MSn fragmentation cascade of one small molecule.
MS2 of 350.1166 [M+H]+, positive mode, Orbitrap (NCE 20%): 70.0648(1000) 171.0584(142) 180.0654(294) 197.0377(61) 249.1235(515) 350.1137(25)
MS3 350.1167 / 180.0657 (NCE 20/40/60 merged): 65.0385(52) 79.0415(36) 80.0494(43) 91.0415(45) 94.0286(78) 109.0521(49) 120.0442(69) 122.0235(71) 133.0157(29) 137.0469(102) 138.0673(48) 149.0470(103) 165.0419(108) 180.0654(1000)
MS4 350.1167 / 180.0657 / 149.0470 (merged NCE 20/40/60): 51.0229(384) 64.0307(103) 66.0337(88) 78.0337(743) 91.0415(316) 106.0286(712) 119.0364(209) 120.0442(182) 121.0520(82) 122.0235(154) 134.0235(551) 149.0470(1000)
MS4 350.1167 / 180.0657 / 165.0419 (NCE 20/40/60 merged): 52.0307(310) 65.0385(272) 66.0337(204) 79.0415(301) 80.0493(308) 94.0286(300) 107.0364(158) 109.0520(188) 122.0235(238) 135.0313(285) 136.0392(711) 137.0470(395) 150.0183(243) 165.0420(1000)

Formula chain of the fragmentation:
C16H20N3O4S+, minus C7H10N2OS gives C9H10NO3+, minus CH3O gives C8H7NO2+
C16H20N3O4S+, minus C7H10N2OS gives C9H10NO3+, minus CH3 gives C8H7NO3+
FORMULA	C16H19N3O4S
SMILES	COc1cc(NC(=O)N2CCC(Oc3nccs3)C2)cc(OC)c1
